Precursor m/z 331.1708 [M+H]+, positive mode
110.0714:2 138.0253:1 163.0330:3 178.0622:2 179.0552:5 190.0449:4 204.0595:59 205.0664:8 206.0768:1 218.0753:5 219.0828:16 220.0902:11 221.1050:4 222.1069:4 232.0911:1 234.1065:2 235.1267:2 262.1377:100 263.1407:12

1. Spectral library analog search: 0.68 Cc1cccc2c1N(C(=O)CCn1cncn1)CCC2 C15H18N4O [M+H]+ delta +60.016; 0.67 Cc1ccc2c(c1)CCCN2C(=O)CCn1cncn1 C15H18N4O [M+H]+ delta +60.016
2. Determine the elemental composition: C16H22N6S
3. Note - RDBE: 9
4. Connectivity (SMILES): Cc1nc(NC(C)Cn2cncn2)c2c(CC(C)C)csc2n1
5. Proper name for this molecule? 2-methyl-5-(2-methylpropyl)-N-[1-(1H-1,2,4-triazol-1-yl)propan-2-yl]thieno[2,3-d]pyrimidin-4-amine
6. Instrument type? Bruker timsTOF Pro 2
7. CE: 40 eV
8. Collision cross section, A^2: 177.2
